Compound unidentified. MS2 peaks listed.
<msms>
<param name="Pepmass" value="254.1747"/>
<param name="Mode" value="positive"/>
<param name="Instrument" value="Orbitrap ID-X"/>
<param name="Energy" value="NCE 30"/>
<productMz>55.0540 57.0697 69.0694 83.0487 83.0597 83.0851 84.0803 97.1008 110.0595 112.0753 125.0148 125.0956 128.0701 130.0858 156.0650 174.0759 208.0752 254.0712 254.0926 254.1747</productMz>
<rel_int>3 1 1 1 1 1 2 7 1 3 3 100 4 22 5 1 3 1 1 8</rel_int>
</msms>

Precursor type [M+H]+; M(neutral) = 254.1747 - 1.0073 = 253.1674 Da.
Accurate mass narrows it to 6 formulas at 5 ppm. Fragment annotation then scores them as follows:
C12H25F2NS -0.6 ppm, 12%
C14H23NO3 -1.5 ppm, 95%
C8H24N5O2P +2.6 ppm, 23%
C7H20FN7O2 +4.6 ppm, 23%
Fragment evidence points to C14H23NO3; deviation -1.5 ppm, 4 rings plus double bonds.
Here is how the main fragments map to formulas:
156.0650 C7H10NO3+, loss of C7H14
130.0858 C6H12NO2+, loss of C8H12O
128.0701 C6H10NO2+, loss of C8H14O
125.0956 C8H13O+, loss of C6H11NO2
97.1008 C7H13+, loss of C7H11NO3
These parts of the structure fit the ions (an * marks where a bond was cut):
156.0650 *C(=O)N1CCC(C(=O)O)CC1
130.0858 *N1CCC(C(=O)O)CC1
128.0701 *N1CCC(C(=O)O)CC1
125.0956 *C(=O)C1C(C)(C)C1(C)C
Everything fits CC1(C)C(C(=O)N2CCC(C(=O)O)CC2)C1(C)C, a C14H23NO3 molecule.
